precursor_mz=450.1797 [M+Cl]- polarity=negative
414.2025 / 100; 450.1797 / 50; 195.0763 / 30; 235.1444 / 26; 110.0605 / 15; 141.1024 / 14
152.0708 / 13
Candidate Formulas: C22H29N3O5 (-1.0 ppm), C15H32ClF2N7S (+1.6 ppm), C15H34FN5O3S2 (+3.8 ppm), C18H36F2NO3PS (-4.5 ppm), C20H34NO6P (-5.0 ppm); 41 CHNOPSFCl formulas within 5 ppm
Formula: C22H29N3O5
Precursor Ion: C22H29ClN3O5-
Fragments: 414.2025 C22H28N3O5-; 235.1444 C13H19N2O2-; 195.0763 C9H11N2O3-; 141.1024 C7H13N2O-; 110.0605 C6H8NO-
Rdbe: 10
Smiles: COC(=O)c1c(C)[nH]c(C(=O)N2CCC(CC(=O)NCc3ccc(C)o3)CC2)c1C
Instrument: Orbitrap ID-X
Collision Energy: merged NCE 15/20/60
